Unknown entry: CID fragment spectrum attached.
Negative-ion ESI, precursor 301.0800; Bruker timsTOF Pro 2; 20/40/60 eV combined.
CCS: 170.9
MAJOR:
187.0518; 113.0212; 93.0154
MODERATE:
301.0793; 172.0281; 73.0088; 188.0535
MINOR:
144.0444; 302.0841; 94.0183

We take [M-H]-, so the intact neutral weighs 301.0800 + 1.0073 = 302.0873 Da.
Taking C16H12F2N2O2 from the 53 candidates at 10 ppm (+2.0 ppm error, RDBE 11).
The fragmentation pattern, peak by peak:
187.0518 C10H7N2O2-, loss of C6H4F2
172.0281 C9H4N2O2-, loss of C7H7F2
113.0212 C6H3F2-, loss of C10H8N2O2
73.0088 C6H-, loss of C10H10F2N2O2
Fragment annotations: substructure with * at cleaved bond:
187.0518 *C(=O)Nc1ccc2c(c1)CC(=O)N2C
172.0281 *C(=O)Nc1ccc2c(c1)CC(=O)N2*
113.0212 *c1cc(F)ccc1F
The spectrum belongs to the C16H12F2N2O2 compound CN1C(=O)Cc2cc(NC(=O)c3cc(F)ccc3F)ccc21.
